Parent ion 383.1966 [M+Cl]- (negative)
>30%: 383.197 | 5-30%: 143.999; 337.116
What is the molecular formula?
C17H28N6O2
Predicted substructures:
tertiary amine, urea, morpholine
Compound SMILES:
O=C(NCC1(N2CCOCC2)CCCCC1)N1CCn2cnnc2C1
MS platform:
Orbitrap ID-X, MSn scans merged into one pseudo-MS2
CE:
stepped or merged NCE 15/20/40/60
